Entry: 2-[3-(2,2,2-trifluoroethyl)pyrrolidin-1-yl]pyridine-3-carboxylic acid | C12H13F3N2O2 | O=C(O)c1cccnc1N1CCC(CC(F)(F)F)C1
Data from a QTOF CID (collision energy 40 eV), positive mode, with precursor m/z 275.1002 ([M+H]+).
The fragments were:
106.0288   157 <C6H4NO+>
133.0399   286 <C7H5N2O+>
156.0687   1000 <C10H8N2+>
169.0765   588 <C11H9N2+>
199.0672   734
219.0735   958 <C9H10F3N2O+>
239.0795   598 <C12H10F3N2+>
257.0896   432 <C12H12F3N2O+>
